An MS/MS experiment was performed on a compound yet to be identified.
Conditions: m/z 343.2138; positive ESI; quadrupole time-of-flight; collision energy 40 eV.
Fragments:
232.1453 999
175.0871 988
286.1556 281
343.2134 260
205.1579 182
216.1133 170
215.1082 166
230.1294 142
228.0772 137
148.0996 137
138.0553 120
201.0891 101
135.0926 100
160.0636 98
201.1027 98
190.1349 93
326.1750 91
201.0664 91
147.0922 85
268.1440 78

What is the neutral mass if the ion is [M+H]+? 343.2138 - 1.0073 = 342.2065 Da.
Mass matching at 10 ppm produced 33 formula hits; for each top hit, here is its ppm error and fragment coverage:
C10H28FN8O2P +2.4 ppm, 88%
C19H26N4O2 +2.8 ppm, 100%
C9H24F2N10O2 +3.9 ppm, 86%
C14H27ClN8 +5.3 ppm, 92%
Formula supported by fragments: C19H26N4O2, +2.8 ppm, RDBE 9.
MS2 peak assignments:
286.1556 C16H20N3O2+, loss of C3H7N
232.1453 C13H18N3O+, loss of C6H9NO
230.1294 C13H16N3O+, loss of C6H11NO
228.0772 C12H10N3O2+, loss of C7H17N
216.1133 C12H14N3O+, loss of C7H13NO
175.0871 C10H11N2O+, loss of C9H16N2O
148.0996 C9H12N2+, loss of C10H15N2O2
138.0553 C7H8NO2+, loss of C12H19N3
135.0926 C8H11N2+, loss of C11H16N2O2
The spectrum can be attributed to N-[3-methyl-5-(4-methylpiperazin-1-yl)phenyl]-5-(propan-2-yl)-1,2-oxazole-3-carboxamide, C19H26N4O2, c1(NC(=O)c2cc(C(C)C)on2)cc(C)cc(N2CCN(C)CC2)c1.
